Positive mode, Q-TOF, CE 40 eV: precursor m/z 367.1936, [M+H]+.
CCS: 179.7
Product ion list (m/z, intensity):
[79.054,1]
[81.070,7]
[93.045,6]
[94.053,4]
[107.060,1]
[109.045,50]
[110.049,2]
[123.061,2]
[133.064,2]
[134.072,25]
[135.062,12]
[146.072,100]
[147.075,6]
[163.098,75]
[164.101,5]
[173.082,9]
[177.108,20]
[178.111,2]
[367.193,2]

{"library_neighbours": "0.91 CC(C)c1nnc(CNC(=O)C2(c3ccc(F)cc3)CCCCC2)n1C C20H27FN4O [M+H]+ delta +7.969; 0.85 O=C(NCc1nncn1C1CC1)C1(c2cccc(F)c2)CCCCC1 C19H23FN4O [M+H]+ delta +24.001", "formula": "C21H23FN4O", "fragments": "177.108 C12H14F+, 173.082 C9H9N4+, 163.098 C8H11N4+, 146.072 C8H8N3+, 135.062 C9H8F+, 134.072 C7H8N3+, 109.045 C7H6F+, 81.070 C6H9+", "groups": "amide; benzene ring; pyridine; aryl fluoride", "smiles": "c1(C2(C(=O)NCCc3nnc4ccccn34)CCCCC2)cccc(F)c1"}
